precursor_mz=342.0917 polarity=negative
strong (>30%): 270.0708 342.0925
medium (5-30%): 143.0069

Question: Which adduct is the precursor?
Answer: [M-H]-
Question: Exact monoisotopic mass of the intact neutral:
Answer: 343.0987
Question: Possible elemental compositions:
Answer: C16H19ClFNO4 (+0.9 ppm), C20H13F4N (+1.6 ppm), C17H14F5NO (-1.7 ppm), C7H18ClF4N7S (+6.0 ppm), C13H19ClN5O2P (+7.2 ppm); 75 CHNOPSFCl formulas within 10 ppm
Question: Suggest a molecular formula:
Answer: C16H19ClFNO4
Question: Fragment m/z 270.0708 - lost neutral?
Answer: C3H4O2
Question: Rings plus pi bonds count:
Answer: 7
Question: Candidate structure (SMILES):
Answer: Cc1cc(C(=O)N(CCC(=O)O)C2CCOCC2)c(Cl)cc1F
Question: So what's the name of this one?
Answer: 3-[1-(2-chloro-4-fluoro-5-methylphenyl)-N-(oxan-4-yl)formamido]propanoic acid
Question: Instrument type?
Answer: Bruker timsTOF Pro 2
Question: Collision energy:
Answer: 20/40/60 eV combined
Question: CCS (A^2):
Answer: 177.3
